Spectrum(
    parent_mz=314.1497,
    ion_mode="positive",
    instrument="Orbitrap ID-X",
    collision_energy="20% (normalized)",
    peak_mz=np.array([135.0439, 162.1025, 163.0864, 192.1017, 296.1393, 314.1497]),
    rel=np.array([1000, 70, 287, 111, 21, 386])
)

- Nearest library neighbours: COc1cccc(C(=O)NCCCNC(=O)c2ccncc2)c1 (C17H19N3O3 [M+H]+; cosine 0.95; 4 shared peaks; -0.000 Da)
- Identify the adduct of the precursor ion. [M+H]+
- What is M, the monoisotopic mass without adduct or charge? 313.1426
- Give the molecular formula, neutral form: C17H19N3O3
- Give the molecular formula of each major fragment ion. 192.1017 C11H14NO2+; 163.0864 C9H11N2O+; 162.1025 C9H12N3+; 135.0439 C8H7O2+
- Name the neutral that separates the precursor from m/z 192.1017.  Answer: C6H6N2O
- Double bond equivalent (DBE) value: 10
- Annotated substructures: amide, methoxy, benzene ring, pyridine
- Assigned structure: COc1ccccc1C(=O)NCCCNC(=O)c1ccccn1
